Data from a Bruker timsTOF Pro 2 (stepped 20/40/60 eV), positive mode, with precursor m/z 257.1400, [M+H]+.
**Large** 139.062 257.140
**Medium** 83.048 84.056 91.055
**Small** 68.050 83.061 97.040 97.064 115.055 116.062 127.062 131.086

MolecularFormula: C14H16N4O
Count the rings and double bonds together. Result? 9
Which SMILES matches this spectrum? Cn1nncc1C(=O)N1CCC1Cc1ccccc1
